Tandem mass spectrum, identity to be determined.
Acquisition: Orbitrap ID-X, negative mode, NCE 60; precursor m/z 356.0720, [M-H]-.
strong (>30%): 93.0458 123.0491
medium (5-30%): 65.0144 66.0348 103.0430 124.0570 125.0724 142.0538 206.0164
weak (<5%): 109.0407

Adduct [M-H]- -> M = 356.0720 + 1.0073 = 357.0793 Da
Formula: C14H16FN3O5S, -0.5 ppm, RDBE 8 (one of 56 candidates at 5 ppm).
Working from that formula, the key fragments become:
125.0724 C6H9N2O-, loss of C8H6FNO4S
124.0570 C7H7FN-, loss of C7H8N2O5S
109.0407 C5H5N2O-, loss of C9H10FNO4S
103.0430 C7H5N-, loss of C7H10FN2O5S
93.0458 C5H5N2-, loss of C9H10FNO5S
66.0348 C4H4N-, loss of C10H11FN2O5S
65.0144 C3HN2-, loss of C11H14FNO5S
Product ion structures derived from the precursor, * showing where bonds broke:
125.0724 *c1cnn(CCOC)c1
124.0570 *Nc1c(F)ccc(C)c1*
109.0407 *OCCn1cc(*)cn1
93.0458 *CCn1cc(*)cn1
Hence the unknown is COCCn1cc(S(=O)(=O)Nc2c(F)ccc(C)c2C(=O)O)cn1, corresponding to C14H16FN3O5S.
